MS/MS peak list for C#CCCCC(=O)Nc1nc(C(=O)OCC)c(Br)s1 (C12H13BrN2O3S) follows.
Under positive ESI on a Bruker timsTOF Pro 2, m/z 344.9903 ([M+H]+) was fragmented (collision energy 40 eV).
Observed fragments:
97.9940[4] | 124.9812[3] | 132.9398[3] | 166.0209[3] | 176.9122[15] [C3H2BrN2S+] | 177.0247[2] [C9H7NOS+] | 193.0196[6] | 204.9072[100] [C4H2BrN2OS+] | 244.9385[8] [C7H6BrN2OS+] | 256.9386[8] [C8H6BrN2OS+] | 270.9537[8] [C9H8BrN2OS+]
Ion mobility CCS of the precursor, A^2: 166.4
